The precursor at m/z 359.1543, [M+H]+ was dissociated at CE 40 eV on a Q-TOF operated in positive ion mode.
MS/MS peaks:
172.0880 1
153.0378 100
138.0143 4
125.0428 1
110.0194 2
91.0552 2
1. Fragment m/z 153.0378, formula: C8H9OS+
2. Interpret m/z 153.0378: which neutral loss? C10H14N4O
3. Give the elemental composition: C18H22N4O2S
4. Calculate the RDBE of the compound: 10
5. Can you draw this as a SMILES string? CCc1sc(C(=O)N2CCN(c3ncccc3C(N)=O)CC2)cc1C
